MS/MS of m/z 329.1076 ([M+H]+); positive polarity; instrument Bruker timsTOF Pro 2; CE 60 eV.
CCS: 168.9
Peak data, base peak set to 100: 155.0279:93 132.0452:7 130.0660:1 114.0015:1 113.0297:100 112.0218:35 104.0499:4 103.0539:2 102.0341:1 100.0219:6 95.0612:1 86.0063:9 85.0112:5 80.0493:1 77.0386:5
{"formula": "C16H16N4O2S", "groups": "nitrile, urea, benzene ring, thiazole", "smiles": "C1C(Oc2ccc(C#N)cc2)CN1C(=O)NCc1scnc1C"}
